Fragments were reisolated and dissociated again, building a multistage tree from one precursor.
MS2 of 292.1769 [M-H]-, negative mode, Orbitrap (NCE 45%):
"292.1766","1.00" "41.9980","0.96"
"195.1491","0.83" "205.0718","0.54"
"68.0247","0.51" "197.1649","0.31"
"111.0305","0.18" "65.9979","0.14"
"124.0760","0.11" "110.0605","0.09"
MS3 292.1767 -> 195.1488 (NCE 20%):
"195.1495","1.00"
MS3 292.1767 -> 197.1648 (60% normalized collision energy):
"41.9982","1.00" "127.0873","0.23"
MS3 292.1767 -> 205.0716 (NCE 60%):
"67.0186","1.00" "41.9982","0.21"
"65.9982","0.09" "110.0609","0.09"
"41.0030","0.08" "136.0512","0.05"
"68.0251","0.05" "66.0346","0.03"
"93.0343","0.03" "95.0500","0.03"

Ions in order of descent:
C14H22N5O2- -(C5H5O2)-> C9H17N5-
C14H22N5O2- -(C5H13N)-> C9H9N4O2-
Question: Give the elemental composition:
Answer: C14H23N5O2
Question: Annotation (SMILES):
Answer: CC(C)C(C)NC(=O)C1CCN(C(=O)c2cn[nH]n2)CC1
